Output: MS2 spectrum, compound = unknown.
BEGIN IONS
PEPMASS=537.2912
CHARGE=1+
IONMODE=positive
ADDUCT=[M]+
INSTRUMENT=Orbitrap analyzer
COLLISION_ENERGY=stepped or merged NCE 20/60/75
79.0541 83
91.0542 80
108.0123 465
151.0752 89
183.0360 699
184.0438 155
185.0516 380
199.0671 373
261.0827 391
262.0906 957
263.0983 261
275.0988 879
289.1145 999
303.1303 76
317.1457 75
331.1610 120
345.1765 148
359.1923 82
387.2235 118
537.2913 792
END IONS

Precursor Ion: C36H42O2P+
Fragments: 289.1145 C20H18P+; 275.0988 C19H16P+; 262.0906 C18H15P+; 261.0827 C18H14P+; 183.0360 C12H8P+
Formula: C36H42O2P+
Groups: ketone; benzene ring; long alkyl chain
Smiles: CC1=C(C)C(=O)C(CCCCCCCCCC[P+](c2ccccc2)(c2ccccc2)c2ccccc2)=CC1=O
Name: SKQ-1 ion
